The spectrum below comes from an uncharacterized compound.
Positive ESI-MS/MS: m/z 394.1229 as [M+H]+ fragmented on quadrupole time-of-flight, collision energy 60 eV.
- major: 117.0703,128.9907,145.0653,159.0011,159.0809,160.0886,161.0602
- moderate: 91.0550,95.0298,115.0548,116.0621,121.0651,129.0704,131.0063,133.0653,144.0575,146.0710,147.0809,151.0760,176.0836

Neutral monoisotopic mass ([M+H]+): 394.1229 - 1.0073 = 393.1156 Da
Accurate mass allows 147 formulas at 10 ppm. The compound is C20H21ClFNO4 (+3.3 ppm, 10 rings plus double bonds).
Annotated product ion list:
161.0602 C10H9O2+, loss of C10H13ClFNO2
159.0809 C11H11O+, loss of C9H11ClFNO3
145.0653 C10H9O+, loss of C10H13ClFNO3
128.9907 C6H3ClF+, loss of C14H19NO4
117.0703 C9H9+, loss of C11H13ClFNO4
Output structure COc1ccc(C2CCCN2C(=O)COc2ccc(F)cc2Cl)cc1OC, formula C20H21ClFNO4.
No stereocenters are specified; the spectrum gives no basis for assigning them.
